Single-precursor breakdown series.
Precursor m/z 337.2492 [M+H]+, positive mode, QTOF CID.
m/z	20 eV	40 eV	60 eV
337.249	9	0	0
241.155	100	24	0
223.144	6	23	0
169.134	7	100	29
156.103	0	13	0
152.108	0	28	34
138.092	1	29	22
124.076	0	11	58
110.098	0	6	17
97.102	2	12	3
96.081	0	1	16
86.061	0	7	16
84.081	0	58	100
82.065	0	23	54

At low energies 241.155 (C12H21N2O3+) dominates the spectrum; 84.081 (C5H10N+) does so at high energies.
{"formula": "C19H32N2O3", "smiles": "C1(=O)CCCN1C1CCN(C(=O)C(C)OC2CCCC(C)C2)CC1"}
